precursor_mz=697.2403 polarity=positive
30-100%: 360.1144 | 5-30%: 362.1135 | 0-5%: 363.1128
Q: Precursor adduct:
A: [2M+Na]+
Q: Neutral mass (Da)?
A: 337.1249
Q: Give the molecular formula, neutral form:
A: C19H19N3OS
Q: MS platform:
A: Bruker timsTOF Pro 2
Q: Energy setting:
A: 40 eV
Q: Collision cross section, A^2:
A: 274.9
